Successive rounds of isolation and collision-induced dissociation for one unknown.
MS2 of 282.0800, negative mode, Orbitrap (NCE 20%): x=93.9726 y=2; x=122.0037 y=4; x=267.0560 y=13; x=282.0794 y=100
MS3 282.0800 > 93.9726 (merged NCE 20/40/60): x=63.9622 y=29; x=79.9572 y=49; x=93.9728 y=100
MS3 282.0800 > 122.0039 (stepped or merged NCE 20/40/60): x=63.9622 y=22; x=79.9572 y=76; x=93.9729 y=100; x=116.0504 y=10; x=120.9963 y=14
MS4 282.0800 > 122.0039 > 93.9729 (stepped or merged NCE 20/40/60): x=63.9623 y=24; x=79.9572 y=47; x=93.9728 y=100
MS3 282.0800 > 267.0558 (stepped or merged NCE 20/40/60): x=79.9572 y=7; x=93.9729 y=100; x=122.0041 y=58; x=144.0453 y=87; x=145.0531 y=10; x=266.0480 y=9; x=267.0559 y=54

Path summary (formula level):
C13H16NO4S- -(C12H14NO)-> CH2O3S-
C13H16NO4S- -(C10H10NO)-> C3H6O3S- -(C2H4)-> CH2O3S-
C13H16NO4S- -(CH3)-> C12H13NO4S-
- Note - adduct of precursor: [M]-
- Composition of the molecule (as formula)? C13H16NO4S+
- SMILES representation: COc1ccc2c(ccc[n+]2CCCS(=O)(=O)O)c1
- Molecule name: 3-(6-methoxyquinolin-1-ium-1-yl)propane-1-sulfonic acid
